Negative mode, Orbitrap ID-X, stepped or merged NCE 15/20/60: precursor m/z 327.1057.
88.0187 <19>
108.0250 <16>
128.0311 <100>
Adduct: [M-H]-
Formula: C17H14F2N4O
Fragments: 128.0311 C6H4F2N-, 108.0250 C6H3FN-, 88.0187 C6H2N-
Smiles: Cn1ncc(NC(=O)Nc2ccc(F)cc2F)c1-c1ccccc1
